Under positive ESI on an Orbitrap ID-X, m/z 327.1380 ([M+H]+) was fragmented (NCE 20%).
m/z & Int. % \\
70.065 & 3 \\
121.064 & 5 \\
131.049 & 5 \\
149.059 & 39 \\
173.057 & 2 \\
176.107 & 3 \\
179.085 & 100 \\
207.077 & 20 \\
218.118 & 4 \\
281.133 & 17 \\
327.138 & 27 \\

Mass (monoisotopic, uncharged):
326.1300
Give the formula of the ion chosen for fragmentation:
C15H23N2O4S+
Which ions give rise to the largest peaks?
281.133 C14H21N2O2S+, 218.118 C13H16NO2+, 179.085 C6H15N2O2S+, 176.107 C11H14NO+, 149.059 C9H9O2+, 131.049 C9H7O+, 121.064 C8H9O+
Fragment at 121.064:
C8H9O+
Which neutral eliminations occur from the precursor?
CH2O2 (formic acid (or H2O + CO)) to 281.133
Diagnostic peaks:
70.065 = pyrrolinium (proline/pyrrolidine immonium)
Which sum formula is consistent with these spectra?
C15H22N2O4S
Number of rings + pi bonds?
6
What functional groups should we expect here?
carboxylic acid; tertiary amine; sulfonamide; benzene ring; pyrrolidine
Deduced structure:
CCNS(=O)(=O)C1CCN(C(C(=O)O)c2ccccc2C)C1
